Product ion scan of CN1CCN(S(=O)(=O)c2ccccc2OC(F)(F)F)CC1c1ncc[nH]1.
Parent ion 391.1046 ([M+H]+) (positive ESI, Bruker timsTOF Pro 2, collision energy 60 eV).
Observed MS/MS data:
#m/z (Th),RelativeIntensity
97.0762,100
69.0448,22
82.0526,12
96.0682,5
83.0603,4
70.0652,3
81.0446,3
122.0719,2
